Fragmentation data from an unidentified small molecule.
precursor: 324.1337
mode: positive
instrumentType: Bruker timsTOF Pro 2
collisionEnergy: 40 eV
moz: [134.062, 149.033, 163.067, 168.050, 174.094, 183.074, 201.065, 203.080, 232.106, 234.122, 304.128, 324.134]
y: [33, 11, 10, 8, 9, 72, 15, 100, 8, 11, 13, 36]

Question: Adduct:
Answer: [M+H]+
Question: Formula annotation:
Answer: C13H17F4N3O2
Question: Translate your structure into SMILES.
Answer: FC(F)(F)c1cn2c(n1)CCC(CN(C)C(=O)OCCF)C2
